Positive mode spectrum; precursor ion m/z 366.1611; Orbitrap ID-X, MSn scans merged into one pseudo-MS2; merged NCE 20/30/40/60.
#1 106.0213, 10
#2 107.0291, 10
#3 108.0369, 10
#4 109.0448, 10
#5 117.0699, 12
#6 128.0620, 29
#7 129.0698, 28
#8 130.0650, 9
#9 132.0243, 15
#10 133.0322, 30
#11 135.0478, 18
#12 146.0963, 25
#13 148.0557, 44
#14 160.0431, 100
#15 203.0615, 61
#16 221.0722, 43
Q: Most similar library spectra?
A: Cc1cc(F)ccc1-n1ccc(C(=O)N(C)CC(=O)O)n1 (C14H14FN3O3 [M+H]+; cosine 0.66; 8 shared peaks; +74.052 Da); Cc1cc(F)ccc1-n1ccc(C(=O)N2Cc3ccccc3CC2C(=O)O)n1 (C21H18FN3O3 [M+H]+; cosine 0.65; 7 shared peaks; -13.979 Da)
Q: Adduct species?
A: [M+H]+
Q: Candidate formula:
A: C21H20FN3O2
Q: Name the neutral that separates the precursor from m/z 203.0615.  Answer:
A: C10H13NO
Q: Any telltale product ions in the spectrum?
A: 109.0448 = fluorobenzyl
Q: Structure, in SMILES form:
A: Cc1cc(F)ccc1-n1ccc(C(=O)N2CCc3ccccc3C2CO)n1
